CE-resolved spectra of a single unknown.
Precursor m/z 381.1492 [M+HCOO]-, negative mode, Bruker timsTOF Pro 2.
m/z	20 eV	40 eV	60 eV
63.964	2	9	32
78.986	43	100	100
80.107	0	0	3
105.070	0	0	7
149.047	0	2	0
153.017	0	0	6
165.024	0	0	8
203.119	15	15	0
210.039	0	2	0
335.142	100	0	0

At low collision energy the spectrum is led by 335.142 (C17H23N2O3S-); at high energy, 78.986 (CH3O2S-) takes over.
1. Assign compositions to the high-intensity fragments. 335.142 C17H23N2O3S-, 203.119 C12H15N2O-, 78.986 CH3O2S-, 63.964 O2S-
2. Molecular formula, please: C17H24N2O3S
3. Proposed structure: C1CN(C(=O)NC2CCC(C)c3ccccc32)CC1S(C)(=O)=O
